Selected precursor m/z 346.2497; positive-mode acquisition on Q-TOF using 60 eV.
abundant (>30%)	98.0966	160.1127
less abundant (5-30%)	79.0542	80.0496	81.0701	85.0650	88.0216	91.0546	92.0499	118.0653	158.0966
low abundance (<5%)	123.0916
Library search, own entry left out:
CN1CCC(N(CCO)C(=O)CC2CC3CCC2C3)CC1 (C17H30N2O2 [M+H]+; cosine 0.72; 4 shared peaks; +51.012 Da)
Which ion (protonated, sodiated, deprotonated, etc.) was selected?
[M+H]+
If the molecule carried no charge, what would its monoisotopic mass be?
345.2416
Possible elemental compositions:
C20H31N3O2 (+2.3 ppm), C15H32ClN7 (+4.8 ppm), C15H31F4N3O (+6.1 ppm), C13H28FN9O (+6.8 ppm), C25H31N (-9.3 ppm); 14 CHNOPSFCl formulas within 10 ppm
Top-ranked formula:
C20H31N3O2
Which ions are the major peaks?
160.1127 C11H14N+; 98.0966 C6H12N+; 85.0650 C5H9O+
Structural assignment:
CN(Cc1ccccn1)C1CCCN(C(=O)CC2CCCCO2)CC1
So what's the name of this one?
1-(4-{methyl[(pyridin-2-yl)methyl]amino}azepan-1-yl)-2-(oxan-2-yl)ethan-1-one
